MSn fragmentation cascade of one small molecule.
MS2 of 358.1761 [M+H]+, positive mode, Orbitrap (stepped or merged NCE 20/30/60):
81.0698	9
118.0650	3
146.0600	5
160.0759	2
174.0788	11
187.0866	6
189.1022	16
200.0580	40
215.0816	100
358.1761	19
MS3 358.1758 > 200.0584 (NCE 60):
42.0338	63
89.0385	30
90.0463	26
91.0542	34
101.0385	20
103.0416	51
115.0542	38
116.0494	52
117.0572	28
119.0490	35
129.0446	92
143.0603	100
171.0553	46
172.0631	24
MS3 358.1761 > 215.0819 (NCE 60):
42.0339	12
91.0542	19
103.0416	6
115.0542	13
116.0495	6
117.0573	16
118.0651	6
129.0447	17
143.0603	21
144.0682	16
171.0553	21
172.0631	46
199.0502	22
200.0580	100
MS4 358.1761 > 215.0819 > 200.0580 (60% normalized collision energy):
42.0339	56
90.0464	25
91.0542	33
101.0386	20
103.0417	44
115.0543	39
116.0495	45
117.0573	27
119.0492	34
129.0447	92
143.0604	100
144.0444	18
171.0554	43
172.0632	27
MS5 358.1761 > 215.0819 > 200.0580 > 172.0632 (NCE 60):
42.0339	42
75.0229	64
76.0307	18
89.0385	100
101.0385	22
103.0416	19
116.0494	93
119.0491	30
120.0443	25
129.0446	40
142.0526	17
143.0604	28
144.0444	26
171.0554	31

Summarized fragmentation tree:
C19H24N3O4+ -(C8H16NO2)-> C11H8N2O2+
C19H24N3O4+ -(C7H13NO2)-> C12H11N2O2+ -(CH3)-> C11H8N2O2+ -(CO)-> C10H8N2O+
Which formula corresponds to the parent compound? C19H23N3O4. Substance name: 4-[3-(2-methoxyphenyl)-1-methyl-1H-pyrazole-4-amido]cyclohexane-1-carboxylic acid. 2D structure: c1(C(=O)NC2CCC(C(=O)O)CC2)cn(C)nc1-c1ccccc1OC.
